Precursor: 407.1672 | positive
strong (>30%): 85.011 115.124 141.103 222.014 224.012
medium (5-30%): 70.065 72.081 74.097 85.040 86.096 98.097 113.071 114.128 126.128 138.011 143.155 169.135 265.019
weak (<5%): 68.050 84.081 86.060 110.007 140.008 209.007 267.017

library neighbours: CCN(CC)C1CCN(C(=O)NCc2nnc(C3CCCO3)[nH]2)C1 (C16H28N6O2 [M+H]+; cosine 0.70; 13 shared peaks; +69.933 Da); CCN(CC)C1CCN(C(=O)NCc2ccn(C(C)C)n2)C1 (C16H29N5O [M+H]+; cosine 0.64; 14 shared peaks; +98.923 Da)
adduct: [M+H]+
neutral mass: 406.1594
candidate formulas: C20H27ClN4OS (+1.3 ppm), C10H28ClN8O5P (-2.4 ppm), C23H25F3OS (+5.2 ppm), C21H22N6OS (+5.8 ppm); 151 CHNOPSFCl formulas within 10 ppm
formula: C20H27ClN4OS
smiles: N1(C(=O)NCCc2csc(-c3ccc(Cl)cc3)n2)CCC(N(CC)CC)C1
name: N-{2-[2-(4-chlorophenyl)-1,3-thiazol-4-yl]ethyl}-3-(diethylamino)pyrrolidine-1-carboxamide
instrument: Bruker timsTOF Pro 2
collision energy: 60 eV
ccs: 191.7
